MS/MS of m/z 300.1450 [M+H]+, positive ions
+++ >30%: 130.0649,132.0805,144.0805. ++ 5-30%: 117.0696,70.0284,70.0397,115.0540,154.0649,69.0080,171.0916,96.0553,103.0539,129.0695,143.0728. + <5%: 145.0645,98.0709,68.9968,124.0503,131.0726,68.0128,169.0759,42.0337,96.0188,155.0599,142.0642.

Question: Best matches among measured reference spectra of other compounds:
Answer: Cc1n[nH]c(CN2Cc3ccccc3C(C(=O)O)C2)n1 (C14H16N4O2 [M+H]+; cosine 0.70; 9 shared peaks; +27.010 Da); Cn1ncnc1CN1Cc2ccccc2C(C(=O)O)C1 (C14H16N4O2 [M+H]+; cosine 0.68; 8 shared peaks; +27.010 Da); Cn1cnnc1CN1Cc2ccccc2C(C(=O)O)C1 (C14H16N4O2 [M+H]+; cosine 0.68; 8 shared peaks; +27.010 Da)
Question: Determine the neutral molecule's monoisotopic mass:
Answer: 299.1382
Question: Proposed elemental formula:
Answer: C15H17N5O2
Question: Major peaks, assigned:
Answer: 144.0805 C10H10N+; 132.0805 C9H10N+; 130.0649 C9H8N+
Question: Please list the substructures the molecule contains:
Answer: amide, benzene ring
Question: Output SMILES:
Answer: CCn1nncc1C(=O)N1Cc2ccccc2CC1C(N)=O
Question: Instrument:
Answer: Orbitrap ID-X
Question: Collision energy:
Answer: NCE 60
